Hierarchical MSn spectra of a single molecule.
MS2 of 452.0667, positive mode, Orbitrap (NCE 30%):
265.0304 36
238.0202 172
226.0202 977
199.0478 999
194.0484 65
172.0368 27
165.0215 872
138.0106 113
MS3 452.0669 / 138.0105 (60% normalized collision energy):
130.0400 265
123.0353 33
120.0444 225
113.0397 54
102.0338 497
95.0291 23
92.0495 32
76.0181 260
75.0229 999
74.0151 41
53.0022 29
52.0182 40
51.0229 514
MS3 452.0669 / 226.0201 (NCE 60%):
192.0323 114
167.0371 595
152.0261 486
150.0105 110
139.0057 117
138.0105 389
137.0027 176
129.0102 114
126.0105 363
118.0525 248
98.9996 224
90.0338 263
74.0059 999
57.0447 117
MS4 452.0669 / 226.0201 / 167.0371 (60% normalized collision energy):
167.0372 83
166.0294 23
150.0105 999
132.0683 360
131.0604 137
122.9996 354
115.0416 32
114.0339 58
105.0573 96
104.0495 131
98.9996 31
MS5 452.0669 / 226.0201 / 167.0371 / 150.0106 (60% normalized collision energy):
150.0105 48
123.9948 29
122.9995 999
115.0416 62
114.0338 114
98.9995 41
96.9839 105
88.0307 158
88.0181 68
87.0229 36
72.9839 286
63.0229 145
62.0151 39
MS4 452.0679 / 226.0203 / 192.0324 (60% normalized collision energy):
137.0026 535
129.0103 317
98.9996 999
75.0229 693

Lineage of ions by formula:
C18H14ClF3N7S+, minus C9H5F3N4 gives C9H9ClN3S+, minus CHNS gives C8H8ClN2+, minus H3N gives C8H5ClN+
C18H14ClF3N7S+, minus C9H5F3N4 gives C9H9ClN3S+, minus H2S gives C9H7ClN3+
Name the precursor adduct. [M+H]+
Molecular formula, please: C18H13ClF3N7S
Any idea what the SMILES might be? Cn1c(SCc2nnnn2-c2ccc(C(F)(F)F)cc2)nnc1-c1ccccc1Cl
